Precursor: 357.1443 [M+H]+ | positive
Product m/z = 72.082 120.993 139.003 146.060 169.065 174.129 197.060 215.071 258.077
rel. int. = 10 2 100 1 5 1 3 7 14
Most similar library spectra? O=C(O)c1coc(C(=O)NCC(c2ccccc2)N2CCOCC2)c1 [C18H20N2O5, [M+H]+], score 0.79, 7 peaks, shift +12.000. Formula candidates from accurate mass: C19H20N2O5 (-0.6 ppm), C12H18ClFN10 (-5.1 ppm), C17H25FN2OS2 (-6.2 ppm), C10H22F5N4O2P (-8.5 ppm); 82 CHNOPSFCl formulas within 10 ppm. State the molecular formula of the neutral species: C19H20N2O5. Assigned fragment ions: 258.077 C14H12NO4+; 169.065 C12H9O+; 139.003 C6H3O4+; 72.082 C4H10N+. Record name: 5-{[1-oxo-3-phenyl-1-(pyrrolidin-1-yl)propan-2-yl]carbamoyl}furan-3-carboxylic acid. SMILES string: O=C(O)c1coc(C(=O)NC(Cc2ccccc2)C(=O)N2CCCC2)c1. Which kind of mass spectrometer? Bruker timsTOF Pro 2. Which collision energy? 40 eV. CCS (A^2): 185.0.
